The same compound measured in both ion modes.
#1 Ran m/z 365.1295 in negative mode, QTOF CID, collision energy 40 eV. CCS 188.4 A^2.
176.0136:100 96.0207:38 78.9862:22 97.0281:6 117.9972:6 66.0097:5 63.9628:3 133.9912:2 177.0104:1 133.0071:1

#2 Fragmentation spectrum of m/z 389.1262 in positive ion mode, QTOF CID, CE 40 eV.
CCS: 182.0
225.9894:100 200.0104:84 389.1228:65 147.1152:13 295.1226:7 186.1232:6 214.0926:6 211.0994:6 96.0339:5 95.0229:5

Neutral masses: 366.1368 from 365.1295 as [M-H]-, 366.1370 from 389.1262 as [M+Na]+.
What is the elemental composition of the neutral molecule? C16H22N4O4S. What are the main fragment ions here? from the [M+Na]+ precursor, 295.1226 C13H19N4O2S+; 225.9894 C5H5N3NaO4S+; 200.0104 C4H7N3NaO3S+. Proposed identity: 3-[3-(methanesulfonylmethyl)-1,2,4-oxadiazol-5-yl]-1-[2-(2,4,6-trimethylphenyl)ethyl]urea. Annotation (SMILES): O=C(NCCc1c(C)cc(C)cc1C)Nc1nc(CS(C)(=O)=O)no1.
